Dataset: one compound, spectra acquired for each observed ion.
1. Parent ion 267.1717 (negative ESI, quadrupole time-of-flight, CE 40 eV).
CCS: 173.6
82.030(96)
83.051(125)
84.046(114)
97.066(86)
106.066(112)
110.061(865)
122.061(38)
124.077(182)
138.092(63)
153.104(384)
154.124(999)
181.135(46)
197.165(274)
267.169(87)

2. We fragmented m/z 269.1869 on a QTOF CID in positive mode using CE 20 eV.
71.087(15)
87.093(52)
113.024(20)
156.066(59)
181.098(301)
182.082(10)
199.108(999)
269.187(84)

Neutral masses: 268.1790 from 267.1717 as [M-H]-; 268.1796 from 269.1869 as [M+H]+.
1. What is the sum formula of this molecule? C14H24N2O3
2. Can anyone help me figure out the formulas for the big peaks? from the [M-H]- precursor, 197.165 C11H21N2O-, 154.124 C9H16NO-, 153.104 C8H13N2O-, 124.077 C7H10NO-, 110.061 C6H8NO-
3. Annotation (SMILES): CCC(C)(C)N1CCN(C(=O)C2CC2C(=O)O)CC1
